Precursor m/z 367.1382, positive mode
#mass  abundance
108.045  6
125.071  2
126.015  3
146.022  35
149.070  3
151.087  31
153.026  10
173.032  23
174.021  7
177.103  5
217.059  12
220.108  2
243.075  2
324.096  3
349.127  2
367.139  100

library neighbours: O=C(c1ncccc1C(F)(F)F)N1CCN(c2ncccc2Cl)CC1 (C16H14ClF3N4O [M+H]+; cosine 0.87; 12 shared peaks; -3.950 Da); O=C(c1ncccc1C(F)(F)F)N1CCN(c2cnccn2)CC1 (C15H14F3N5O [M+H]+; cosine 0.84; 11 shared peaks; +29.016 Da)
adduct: [M+H]+
formula: C17H17F3N4O2
fragments: 173.032 C7H4F3N2+, 151.087 C8H11N2O+, 146.022 C6H3F3N+
groups: amide; methoxy; pyridine; piperazine; trifluoromethyl
smiles: COc1ccnc(N2CCN(C(=O)c3ncccc3C(F)(F)F)CC2)c1
instrument: Bruker timsTOF Pro 2
collision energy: 20/40/60 eV combined
ccs: 174.9
